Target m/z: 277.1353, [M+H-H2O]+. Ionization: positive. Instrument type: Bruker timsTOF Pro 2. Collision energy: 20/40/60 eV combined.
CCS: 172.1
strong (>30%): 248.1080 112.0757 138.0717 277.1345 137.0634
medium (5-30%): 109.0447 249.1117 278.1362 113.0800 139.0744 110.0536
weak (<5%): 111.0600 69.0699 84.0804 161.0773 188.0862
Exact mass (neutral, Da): 294.1380. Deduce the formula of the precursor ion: C15H18FN2O2+. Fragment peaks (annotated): 248.1080 C14H15FNO2+; 138.0717 C8H9FN+; 137.0634 C8H8FN+; 112.0757 C6H10NO+; 111.0600 C7H8F+; 110.0536 C7H7F+; 109.0447 C7H6F+; 69.0699 C5H9+. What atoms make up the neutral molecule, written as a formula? C15H19FN2O3. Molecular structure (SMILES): C1(C)(C(=O)NCc2ccc(CO)c(F)c2)CCC(=O)NC1.
